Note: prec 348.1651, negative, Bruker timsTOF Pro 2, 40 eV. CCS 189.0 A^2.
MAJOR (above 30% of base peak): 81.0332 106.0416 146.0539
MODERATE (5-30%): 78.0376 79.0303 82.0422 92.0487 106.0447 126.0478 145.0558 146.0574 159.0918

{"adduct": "[M-H]-", "neutral_mass": "349.1714", "formula": "C17H21F2N5O", "rdbe": "9", "smiles": "O=C(Nc1cnn(CC(F)F)c1)NC1CCCN(c2ccccc2)C1"}
